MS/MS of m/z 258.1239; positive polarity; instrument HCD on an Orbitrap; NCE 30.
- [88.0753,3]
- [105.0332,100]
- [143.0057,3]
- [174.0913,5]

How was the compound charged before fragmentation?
[M+H]+
What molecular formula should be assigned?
C14H15N3O2
